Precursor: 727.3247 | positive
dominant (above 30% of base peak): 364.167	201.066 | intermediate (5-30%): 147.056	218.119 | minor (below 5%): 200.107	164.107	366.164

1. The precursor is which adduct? [2M+H]+
2. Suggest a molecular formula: C21H21N3O3
3. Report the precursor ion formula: C42H43N6O6+
4. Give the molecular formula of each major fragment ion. 364.167 C21H22N3O3+; 218.119 C13H16NO2+; 201.066 C11H9N2O2+; 147.056 C8H7N2O+
5. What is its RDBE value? 13
6. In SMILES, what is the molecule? CC1(C)Cc2cccc(NC(=O)CCn3cnc4ccccc4c3=O)c2O1
7. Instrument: Bruker timsTOF Pro 2
8. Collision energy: stepped 20/40/60 eV
9. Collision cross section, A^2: 259.4
